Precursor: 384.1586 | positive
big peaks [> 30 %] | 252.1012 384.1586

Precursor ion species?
[M+H]+
What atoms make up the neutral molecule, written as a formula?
C20H22ClN5O
Major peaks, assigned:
252.1012 C11H15ClN5+
The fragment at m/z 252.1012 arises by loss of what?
C9H8O
Structure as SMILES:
c1cccc(CCC(=O)N2CCCN(c3nnc4ccc(Cl)cn34)CC2)c1
Identify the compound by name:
1-(4-{6-CHLORO-[1,2,4]TRIAZOLO[4,3-A]PYRIDIN-3-YL}-1,4-DIAZEPAN-1-YL)-3-PHENYLPROPAN-1-ONE
Instrument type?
Orbitrap ID-X
CE:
NCE 20%
